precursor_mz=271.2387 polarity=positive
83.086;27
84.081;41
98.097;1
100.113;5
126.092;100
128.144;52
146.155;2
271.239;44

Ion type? [M+H]+. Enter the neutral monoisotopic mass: 270.2307. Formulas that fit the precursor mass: C15H30N2O2 (+2.6 ppm). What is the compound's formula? C15H30N2O2. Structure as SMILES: CC(C)CC(CCO)CNC(=O)N1CCCC1(C)C. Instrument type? Bruker timsTOF Pro 2. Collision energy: 20/40/60 eV combined. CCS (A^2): 169.9.
